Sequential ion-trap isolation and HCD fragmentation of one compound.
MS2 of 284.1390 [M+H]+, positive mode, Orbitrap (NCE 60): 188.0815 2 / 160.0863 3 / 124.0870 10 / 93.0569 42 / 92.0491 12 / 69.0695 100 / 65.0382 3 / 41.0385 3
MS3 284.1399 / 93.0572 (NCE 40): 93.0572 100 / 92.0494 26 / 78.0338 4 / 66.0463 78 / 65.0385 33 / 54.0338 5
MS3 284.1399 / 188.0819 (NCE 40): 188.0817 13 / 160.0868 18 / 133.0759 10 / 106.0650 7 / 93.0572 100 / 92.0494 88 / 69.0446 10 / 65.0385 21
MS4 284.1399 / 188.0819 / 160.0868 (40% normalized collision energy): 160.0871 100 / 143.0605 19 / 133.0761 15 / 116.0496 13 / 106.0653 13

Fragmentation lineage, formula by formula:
C16H18N3O2+, minus C10H11N2O2 gives C6H7N+
C16H18N3O2+, minus C6H8O gives C10H10N3O+, minus CO gives C9H10N3+
1. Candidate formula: C16H17N3O2
2. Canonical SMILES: O=C(Nc1ccc(Oc2cnccn2)cc1)C1CCCC1
